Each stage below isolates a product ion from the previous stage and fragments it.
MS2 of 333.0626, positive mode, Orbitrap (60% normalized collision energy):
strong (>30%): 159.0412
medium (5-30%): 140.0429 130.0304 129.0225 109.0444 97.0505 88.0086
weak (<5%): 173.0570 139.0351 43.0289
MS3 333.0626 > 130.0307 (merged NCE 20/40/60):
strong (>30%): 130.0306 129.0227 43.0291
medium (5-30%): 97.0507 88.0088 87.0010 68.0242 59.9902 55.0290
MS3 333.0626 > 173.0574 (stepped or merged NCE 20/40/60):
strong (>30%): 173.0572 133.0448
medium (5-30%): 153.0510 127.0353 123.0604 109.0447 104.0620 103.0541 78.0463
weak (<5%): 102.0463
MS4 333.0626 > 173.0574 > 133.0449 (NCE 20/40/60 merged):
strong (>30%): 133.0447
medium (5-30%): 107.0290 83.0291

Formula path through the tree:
C12H12F3N4O2S+ -(C9H6F3O2)-> C3H6N4S+
Question: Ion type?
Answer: [M+H]+
Question: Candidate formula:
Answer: C12H11F3N4O2S
Question: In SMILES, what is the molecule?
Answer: COC(=O)Nc1nc(SCc2cccc(C(F)(F)F)c2)n[nH]1
